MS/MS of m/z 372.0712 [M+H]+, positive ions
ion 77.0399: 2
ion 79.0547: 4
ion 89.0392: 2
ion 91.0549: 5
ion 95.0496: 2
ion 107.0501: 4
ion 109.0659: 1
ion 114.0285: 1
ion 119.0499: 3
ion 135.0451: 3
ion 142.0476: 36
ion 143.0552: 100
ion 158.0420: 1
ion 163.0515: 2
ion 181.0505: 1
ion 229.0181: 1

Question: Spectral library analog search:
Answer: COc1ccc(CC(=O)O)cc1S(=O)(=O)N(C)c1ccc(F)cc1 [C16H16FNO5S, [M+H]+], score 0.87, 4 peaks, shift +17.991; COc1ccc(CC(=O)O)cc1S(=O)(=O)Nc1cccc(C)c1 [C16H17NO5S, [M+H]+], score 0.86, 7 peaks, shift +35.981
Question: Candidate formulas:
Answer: C16H15F2NO5S (+0.1 ppm), C9H12F3N7O4S (+4.2 ppm), C16H14N5O2PS (+9.0 ppm); 146 CHNOPSFCl formulas within 10 ppm
Question: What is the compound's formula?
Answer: C16H15F2NO5S
Question: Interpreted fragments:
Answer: 142.0476 C7H6F2N+; 79.0547 C6H7+
Question: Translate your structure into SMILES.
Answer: COc1ccc(CC(=O)O)cc1S(=O)(=O)N(C)c1ccc(F)c(F)c1
Question: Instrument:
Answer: Bruker timsTOF Pro 2
Question: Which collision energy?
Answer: 40 eV
Question: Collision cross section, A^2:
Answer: 172.5
